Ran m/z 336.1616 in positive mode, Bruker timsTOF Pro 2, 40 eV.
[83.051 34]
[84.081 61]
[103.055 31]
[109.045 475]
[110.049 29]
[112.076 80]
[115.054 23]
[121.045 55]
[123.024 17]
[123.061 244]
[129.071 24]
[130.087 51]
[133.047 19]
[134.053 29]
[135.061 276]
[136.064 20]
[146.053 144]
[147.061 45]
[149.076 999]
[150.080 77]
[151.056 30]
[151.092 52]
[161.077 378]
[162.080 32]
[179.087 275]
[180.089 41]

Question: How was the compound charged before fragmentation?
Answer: [M+H]+
Question: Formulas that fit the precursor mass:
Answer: C12H26N5O2PS (-0.5 ppm), C11H22FN7O2S (+1.0 ppm), C18H22FNO4 (+3.1 ppm), C19H23F2NS (+7.2 ppm), C15H24ClF2N3O (-9.8 ppm); 39 CHNOPSFCl formulas within 10 ppm
Question: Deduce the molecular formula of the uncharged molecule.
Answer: C18H22FNO4
Question: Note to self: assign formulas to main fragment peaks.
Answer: 179.087 C11H12FO+; 161.077 C11H10F+; 149.076 C10H10F+; 135.061 C9H8F+; 109.045 C7H6F+
Question: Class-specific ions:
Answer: 109.045 = fluorobenzyl, 84.081 = tetrahydropyridinium (piperidine type)
Question: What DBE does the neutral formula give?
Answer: 8
Question: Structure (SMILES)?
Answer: O=C(O)C1CCCN(C(=O)C2(c3cccc(F)c3)CCOCC2)C1
Question: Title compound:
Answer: 1-[4-(3-fluorophenyl)oxane-4-carbonyl]piperidine-3-carboxylic acid
